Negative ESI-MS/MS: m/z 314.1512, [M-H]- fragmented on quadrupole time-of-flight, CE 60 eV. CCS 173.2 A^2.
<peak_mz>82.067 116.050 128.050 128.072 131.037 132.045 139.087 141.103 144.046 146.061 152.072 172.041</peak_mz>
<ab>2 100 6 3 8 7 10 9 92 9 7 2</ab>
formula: C17H21N3O3
smiles: CNC(=O)C1CCCCN1C(=O)CC1C(=O)Nc2ccccc21
name: N-methyl-1-[2-(2-oxo-2,3-dihydro-1H-indol-3-yl)acetyl]piperidine-2-carboxamide
